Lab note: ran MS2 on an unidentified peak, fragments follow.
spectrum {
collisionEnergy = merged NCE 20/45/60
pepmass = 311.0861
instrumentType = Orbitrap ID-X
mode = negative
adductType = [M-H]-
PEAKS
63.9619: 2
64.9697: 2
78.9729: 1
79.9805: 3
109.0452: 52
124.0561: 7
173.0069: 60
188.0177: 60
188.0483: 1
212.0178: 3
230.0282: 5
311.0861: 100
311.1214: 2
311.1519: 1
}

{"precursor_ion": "C14H16FN2O3S-", "fragments": "109.0452 C7H6F-", "formula": "C14H17FN2O3S", "smiles": "c1(F)ccc(S(=O)(=O)NCC(O)c2cccn2C)c(C)c1"}
